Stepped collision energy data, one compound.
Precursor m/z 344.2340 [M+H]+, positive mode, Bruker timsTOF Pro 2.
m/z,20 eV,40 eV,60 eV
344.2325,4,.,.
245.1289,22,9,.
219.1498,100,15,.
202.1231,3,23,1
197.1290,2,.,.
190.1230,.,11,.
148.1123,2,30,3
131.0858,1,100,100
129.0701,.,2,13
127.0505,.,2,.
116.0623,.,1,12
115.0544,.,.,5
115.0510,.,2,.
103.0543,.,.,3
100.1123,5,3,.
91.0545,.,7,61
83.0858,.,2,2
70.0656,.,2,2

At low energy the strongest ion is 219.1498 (C13H19N2O+), but at high energy 131.0858 (C10H11+) outgrows it.
Question: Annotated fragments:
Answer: 245.1289 C14H17N2O2+; 219.1498 C13H19N2O+; 202.1231 C13H16NO+; 190.1230 C12H16NO+; 148.1123 C10H14N+; 131.0858 C10H11+; 129.0701 C10H9+; 116.0623 C9H8+
Question: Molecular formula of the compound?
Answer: C20H29N3O2
Question: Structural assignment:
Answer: O=C(NCCC(=O)N1CCCC1c1ccccc1)NC1CCCCC1
